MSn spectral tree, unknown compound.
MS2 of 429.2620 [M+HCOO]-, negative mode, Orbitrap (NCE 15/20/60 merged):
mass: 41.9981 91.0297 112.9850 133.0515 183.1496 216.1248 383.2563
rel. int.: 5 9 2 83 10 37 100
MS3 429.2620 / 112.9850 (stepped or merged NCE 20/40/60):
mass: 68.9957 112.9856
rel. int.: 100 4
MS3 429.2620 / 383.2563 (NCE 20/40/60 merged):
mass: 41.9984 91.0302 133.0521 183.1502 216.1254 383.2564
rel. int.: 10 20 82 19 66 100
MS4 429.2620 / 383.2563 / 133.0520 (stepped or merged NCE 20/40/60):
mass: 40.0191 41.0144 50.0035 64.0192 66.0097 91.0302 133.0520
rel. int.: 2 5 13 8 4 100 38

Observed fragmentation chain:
C22H33N6O3-, minus CH2O2 gives C21H31N6O-, minus C15H26N2O gives C6H5N4-
formula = C21H32N6O
smiles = CC(C)CN1CCCC(C(=O)NCC(Nc2ncnn3cccc23)C2CC2)C1
name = N-[2-cyclopropyl-2-({pyrrolo[2,1-f][1,2,4]triazin-4-yl}amino)ethyl]-1-(2-methylpropyl)piperidine-3-carboxamide
